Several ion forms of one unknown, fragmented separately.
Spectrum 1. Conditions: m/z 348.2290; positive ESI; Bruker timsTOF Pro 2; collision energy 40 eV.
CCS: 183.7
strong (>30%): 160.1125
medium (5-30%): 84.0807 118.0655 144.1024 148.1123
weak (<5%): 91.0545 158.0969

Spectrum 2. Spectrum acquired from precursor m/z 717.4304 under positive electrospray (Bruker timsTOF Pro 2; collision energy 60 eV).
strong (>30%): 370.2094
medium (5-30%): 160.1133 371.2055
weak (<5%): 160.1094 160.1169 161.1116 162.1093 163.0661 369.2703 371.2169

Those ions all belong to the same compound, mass 347.2217 from 348.2290 as [M+H]+; 347.2206 from 717.4304 as [2M+Na]+.
Formula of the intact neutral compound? C19H29N3O3. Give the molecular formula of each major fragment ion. from the [M+H]+ precursor, 160.1125 C11H14N+; 148.1123 C10H14N+; 144.1024 C7H14NO2+; 118.0655 C8H8N+; 84.0807 C5H10N+. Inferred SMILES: COCC(=O)NC(C(=O)NCc1ccccc1N1CCCC1)C(C)C.
